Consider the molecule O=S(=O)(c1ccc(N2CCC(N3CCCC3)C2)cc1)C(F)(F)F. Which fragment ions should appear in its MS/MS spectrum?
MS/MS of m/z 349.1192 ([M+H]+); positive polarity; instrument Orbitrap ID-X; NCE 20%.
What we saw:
349.1189 100% C15H20F3N2O2S+ | 278.0459 19% C11H11F3NO2S+ | 321.0878 10% C13H16F3N2O2S+
